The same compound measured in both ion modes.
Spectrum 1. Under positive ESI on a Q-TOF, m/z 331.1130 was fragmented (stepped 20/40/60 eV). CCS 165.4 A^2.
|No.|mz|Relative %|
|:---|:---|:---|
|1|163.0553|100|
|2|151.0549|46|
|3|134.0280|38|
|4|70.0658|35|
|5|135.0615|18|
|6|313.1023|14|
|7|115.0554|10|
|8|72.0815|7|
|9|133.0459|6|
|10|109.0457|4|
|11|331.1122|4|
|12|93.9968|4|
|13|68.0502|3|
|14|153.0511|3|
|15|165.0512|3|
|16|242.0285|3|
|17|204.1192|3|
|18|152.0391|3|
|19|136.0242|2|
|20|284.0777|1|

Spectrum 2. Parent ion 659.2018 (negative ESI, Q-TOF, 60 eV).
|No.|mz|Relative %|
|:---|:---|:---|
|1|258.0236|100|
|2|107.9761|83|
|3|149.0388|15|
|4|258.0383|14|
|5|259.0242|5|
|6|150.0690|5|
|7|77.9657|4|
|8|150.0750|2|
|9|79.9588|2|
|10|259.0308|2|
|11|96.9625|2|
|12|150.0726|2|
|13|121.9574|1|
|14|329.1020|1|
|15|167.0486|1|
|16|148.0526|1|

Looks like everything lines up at 330.1057 from 331.1130 as [M+H]+; 330.1045 from 659.2018 as [2M-H]- neutral.
Which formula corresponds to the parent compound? C14H19FN2O4S
Which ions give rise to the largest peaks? from the [M+H]+ precursor, 163.0553 C10H8FO+; 151.0549 C9H8FO+; 135.0615 C9H8F+; 134.0280 C4H8NO2S+; 70.0658 C4H8N+
SMILES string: C(NS(=O)(=O)N1CCCC1)C(Cc1cccc(F)c1)C(=O)O
